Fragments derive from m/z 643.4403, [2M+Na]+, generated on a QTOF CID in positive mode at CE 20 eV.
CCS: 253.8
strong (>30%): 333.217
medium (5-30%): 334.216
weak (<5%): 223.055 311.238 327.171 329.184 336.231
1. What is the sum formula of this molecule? C17H30N2O3
2. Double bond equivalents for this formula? 4
